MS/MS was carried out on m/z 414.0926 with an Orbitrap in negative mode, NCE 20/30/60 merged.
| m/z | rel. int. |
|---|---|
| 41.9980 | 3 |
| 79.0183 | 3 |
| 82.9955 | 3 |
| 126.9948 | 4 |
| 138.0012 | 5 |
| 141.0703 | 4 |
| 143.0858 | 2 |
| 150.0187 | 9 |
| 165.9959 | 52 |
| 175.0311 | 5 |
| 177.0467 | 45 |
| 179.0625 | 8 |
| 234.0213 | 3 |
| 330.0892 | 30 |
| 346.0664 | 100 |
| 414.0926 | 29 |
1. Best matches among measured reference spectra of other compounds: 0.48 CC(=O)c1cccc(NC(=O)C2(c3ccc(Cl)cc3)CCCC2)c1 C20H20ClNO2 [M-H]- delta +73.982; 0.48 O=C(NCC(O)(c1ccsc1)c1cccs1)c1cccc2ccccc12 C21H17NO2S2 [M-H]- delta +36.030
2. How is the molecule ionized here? [M-H]-
3. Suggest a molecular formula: C22H22ClNO3S
4. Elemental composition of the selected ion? C22H21ClNO3S-
5. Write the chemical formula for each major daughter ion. 346.0664 C18H17ClNO2S-; 177.0467 C11H10Cl-; 165.9959 C7H4NO2S-
6. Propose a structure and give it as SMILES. O=C(NCC(O)(c1ccsc1)c1ccco1)C1(c2ccc(Cl)cc2)CCCC1
